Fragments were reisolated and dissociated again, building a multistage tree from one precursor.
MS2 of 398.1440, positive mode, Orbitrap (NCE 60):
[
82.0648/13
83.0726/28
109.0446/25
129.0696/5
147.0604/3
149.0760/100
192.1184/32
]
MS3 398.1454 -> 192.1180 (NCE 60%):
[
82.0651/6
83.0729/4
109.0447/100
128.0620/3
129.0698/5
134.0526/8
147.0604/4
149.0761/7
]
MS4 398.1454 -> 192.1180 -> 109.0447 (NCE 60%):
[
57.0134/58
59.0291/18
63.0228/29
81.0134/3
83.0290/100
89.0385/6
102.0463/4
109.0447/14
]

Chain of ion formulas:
C20H21FN5OS+ -(C8H6N4OS)-> C12H15FN+ -(C5H9N)-> C7H6F+
- Ionization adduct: [M+H]+
- Elemental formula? C20H20FN5OS
- Compound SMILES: Cn1c(=O)c2sccc2n2c(CN3CCC(Cc4ccc(F)cc4)C3)nnc12
